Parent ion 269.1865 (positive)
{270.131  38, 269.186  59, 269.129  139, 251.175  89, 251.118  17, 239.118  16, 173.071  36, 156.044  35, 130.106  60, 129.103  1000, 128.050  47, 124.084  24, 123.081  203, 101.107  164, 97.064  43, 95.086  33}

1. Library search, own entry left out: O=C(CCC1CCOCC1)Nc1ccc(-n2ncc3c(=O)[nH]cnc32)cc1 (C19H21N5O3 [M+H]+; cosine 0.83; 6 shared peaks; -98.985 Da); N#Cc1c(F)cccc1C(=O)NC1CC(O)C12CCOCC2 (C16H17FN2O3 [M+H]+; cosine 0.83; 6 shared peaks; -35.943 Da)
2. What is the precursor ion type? [M+H]+
3. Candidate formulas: C14H24N2O3 (+2.0 ppm), C7H21FN8O2 (+7.7 ppm), C14H24F4 (-8.2 ppm); 10 CHNOPSFCl formulas within 10 ppm
4. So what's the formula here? C14H24N2O3
5. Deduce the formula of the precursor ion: C14H25N2O3+
6. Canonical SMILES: CN1CCCN(C(=O)C(O)C2CCCCC2)CC1=O
7. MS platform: Bruker timsTOF Pro 2
8. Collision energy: 20 eV
9. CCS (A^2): 160.6
